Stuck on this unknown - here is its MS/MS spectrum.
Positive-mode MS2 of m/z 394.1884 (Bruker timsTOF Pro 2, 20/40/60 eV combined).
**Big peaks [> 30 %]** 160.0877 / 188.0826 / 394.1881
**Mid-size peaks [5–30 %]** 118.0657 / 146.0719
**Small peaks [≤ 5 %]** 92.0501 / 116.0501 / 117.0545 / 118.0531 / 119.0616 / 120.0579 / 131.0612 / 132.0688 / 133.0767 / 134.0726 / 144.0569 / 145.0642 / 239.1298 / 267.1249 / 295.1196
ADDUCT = [M+H]+
FORMULA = C21H23N5O3
SMILES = Cc1cc(C(=O)N2CC(C(=O)N(C)C)Oc3ccccc32)c2c(C)nn(C)c2n1
